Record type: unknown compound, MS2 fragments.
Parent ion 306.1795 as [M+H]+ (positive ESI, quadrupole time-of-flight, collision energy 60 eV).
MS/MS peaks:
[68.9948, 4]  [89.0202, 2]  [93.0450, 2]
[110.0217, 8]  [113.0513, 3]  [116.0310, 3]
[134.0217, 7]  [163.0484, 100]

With [M+H]+ as the ion type, we get M = 306.1795 - 1.0073 = 305.1722.
At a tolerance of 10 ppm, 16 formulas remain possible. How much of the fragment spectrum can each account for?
C14H22F3N3O +2.4 ppm, 100%
C12H19N9O +3.2 ppm, 93%
C12H27N5S2 +4.7 ppm, 89%
No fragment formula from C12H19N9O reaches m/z 68.9948, yet C14H22F3N3O explains it as CF3+.
Record: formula C14H22F3N3O; mass accuracy +2.4 ppm; RDBE 4; chosen by fragment support.
Assign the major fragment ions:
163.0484 C6H6F3N2+, loss of C8H17NO
134.0217 C5H3F3N+, loss of C9H20N2O
68.9948 CF3+, loss of C13H23N3O
Proposed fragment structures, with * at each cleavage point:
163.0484 *Cc1cn(C)nc1C(F)(F)F
68.9948 *C(F)(F)F
So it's Cn1cc(CNC2CC(C)(C)OC2(C)C)c(C(F)(F)F)n1, which fits C14H22F3N3O.
